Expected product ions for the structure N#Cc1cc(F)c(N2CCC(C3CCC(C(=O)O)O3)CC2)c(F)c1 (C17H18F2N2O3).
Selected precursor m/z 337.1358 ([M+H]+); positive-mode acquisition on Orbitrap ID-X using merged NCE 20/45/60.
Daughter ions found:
55.0542	3	C4H7+
67.0541	3	C5H7+
69.0334	5	C4H5O+
79.0541	8	C6H7+
81.0698	4	C6H9+
87.0439	3	C4H7O2+
91.0541	3	C7H7+
93.0698	3	C7H9+
107.0854	2	C8H11+
148.0305	3
165.0260	16	C8H3F2N2+
167.0415	100	C8H5F2N2+
181.0572	11	C9H7F2N2+
193.0572	8	C10H7F2N2+
273.1199	2	C16H15F2N2+
291.1305	4	C16H17F2N2O+
337.1356	41	C17H19F2N2O3+
